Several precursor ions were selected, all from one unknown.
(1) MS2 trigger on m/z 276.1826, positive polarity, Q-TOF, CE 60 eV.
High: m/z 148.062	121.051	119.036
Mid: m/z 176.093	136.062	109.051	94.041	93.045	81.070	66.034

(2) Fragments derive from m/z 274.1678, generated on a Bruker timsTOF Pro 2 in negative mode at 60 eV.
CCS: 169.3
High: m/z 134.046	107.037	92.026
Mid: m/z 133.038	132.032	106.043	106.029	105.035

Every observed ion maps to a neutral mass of 275.1753 from 276.1826 as [M+H]+, 275.1751 from 274.1678 as [M-H]-.
Formula	C14H21N5O
Fragments	from the [M-H]- precursor, 134.046 C5H4N5-; 132.032 C5H2N5-
Smiles	CC(C)(C)C1OCCC1CNc1ncnc2[nH]ncc12
